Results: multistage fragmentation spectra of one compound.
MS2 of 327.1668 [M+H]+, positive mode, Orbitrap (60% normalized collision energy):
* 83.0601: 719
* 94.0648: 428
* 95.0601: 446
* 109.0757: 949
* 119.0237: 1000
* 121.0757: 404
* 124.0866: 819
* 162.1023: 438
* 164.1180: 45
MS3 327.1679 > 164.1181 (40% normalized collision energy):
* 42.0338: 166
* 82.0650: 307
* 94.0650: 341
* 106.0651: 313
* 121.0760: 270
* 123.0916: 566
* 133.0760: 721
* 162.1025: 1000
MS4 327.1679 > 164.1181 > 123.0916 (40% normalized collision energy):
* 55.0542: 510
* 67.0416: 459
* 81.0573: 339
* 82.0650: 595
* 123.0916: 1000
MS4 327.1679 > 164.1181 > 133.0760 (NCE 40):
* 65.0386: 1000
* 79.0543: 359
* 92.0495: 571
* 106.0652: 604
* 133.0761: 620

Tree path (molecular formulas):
C15H19N8O+ -(C6H5N5O)-> C9H14N3+ -(C2H3N)-> C7H11N2+
C15H19N8O+ -(C6H5N5O)-> C9H14N3+ -(CH5N)-> C8H9N2+
- Based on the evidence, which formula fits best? C15H18N8O
- Predicted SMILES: CN1CC(NC(=O)c2ccn3nnnc3c2)C(c2cncn2C)C1
